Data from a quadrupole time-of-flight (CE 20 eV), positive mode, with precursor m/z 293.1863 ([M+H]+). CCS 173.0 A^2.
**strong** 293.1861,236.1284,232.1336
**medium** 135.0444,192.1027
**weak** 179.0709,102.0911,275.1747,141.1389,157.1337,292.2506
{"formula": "C16H24N2O3", "smiles": "COc1cccc(C(=O)N2CC(C)N(CCO)C(C)C2)c1", "name": "2-[(2R,6S)-4-(3-methoxybenzoyl)-2,6-dimethylpiperazin-1-yl]ethan-1-ol"}
